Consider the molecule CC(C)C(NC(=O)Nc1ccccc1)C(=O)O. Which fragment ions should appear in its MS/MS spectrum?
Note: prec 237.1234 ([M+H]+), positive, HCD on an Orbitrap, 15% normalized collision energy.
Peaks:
72.0804 54 C4H10N+
118.0860 100 C5H12NO2+
191.1180 6 C11H15N2O+
